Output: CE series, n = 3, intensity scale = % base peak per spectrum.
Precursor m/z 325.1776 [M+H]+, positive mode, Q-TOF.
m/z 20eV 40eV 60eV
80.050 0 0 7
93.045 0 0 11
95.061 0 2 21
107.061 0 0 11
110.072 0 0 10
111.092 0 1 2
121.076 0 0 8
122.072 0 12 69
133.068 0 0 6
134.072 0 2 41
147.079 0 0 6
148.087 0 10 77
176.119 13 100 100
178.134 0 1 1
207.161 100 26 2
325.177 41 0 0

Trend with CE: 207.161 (C11H19N4+) dominant early, 176.119 (C10H14N3+) dominant late.
Question: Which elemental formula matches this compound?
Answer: C17H20N6O
Question: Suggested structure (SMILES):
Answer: Cc1ccc(N2CCCC(N(C)C(=O)c3cc(C#N)c[nH]3)C2)nn1
Question: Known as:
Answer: 4-cyano-N-methyl-N-[1-(6-methylpyridazin-3-yl)piperidin-3-yl]-1H-pyrrole-2-carboxamide
